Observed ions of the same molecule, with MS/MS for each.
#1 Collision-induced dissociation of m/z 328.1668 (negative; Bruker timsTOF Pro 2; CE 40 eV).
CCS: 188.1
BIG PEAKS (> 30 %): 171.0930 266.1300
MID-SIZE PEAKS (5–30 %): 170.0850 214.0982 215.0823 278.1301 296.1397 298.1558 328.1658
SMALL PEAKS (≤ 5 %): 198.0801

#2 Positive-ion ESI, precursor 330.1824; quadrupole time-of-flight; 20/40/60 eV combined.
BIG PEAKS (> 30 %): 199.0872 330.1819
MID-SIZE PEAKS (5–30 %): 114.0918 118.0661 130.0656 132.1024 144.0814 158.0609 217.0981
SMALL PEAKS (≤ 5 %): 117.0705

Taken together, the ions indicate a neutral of 329.1741 from 328.1668 as [M-H]-, 329.1751 from 330.1824 as [M+H]+.
- What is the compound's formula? C18H23N3O3
- Interpreted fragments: from the [M-H]- precursor, 296.1397 C17H18N3O2-; 278.1301 C17H16N3O-; 266.1300 C16H16N3O-; 171.0930 C11H11N2-; 170.0850 C11H10N2-
- Report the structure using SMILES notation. COC1CC(CO)N(C(=O)c2nc(-c3cccc(C)c3)[nH]c2C)C1
